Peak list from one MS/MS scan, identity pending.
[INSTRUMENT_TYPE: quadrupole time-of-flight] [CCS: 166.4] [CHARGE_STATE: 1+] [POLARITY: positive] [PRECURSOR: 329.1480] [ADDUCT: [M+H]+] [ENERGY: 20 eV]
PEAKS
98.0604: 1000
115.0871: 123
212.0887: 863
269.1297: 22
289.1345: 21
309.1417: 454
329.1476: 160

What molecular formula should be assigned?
C16H19F3N2O2
Molecular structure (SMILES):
CC(CC(=O)NC1CC(=O)N(C)C1)c1ccc(C(F)(F)F)cc1
Name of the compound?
N-(1-methyl-5-oxopyrrolidin-3-yl)-3-[4-(trifluoromethyl)phenyl]butanamide
